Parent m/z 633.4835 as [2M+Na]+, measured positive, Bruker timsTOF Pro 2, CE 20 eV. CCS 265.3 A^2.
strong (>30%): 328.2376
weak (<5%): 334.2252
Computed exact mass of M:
305.2467
What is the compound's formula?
C18H31N3O
